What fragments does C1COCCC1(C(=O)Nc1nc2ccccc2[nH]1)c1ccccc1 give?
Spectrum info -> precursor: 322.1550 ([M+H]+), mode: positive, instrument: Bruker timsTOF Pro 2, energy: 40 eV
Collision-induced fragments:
high, above 30% of base peak: 91.055 [C7H7+] 105.070 [C8H9+] 117.070 [C9H9+] 131.086 [C10H11+] 134.072 [C7H8N3+] 143.086 [C11H11+] | mid, 5-30%: 83.050 [C5H7O+] 103.055 [C8H7+] 115.055 [C9H7+] 128.062 [C10H8+] 133.065 [C9H9O+] 160.051 [C8H6N3O+] 161.096 [C11H13O+] | low, below 5%: 77.040 [C6H5+] 105.034 116.062 [C9H8+] 127.055 [C10H7+] 133.101 [C10H13+]
CCS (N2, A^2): 181.2
